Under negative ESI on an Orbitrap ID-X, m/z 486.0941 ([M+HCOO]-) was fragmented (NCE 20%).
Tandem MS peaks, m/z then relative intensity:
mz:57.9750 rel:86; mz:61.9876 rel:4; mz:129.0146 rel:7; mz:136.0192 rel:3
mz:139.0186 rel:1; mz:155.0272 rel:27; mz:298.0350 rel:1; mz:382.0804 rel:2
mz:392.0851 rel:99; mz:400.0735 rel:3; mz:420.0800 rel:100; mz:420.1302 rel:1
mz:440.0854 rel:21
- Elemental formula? C22H17F2N3O3S
- Proposed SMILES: Cc1nc2scc(-c3cccc(NC(=O)COc4ccc(F)cc4F)c3)n2c(=O)c1C
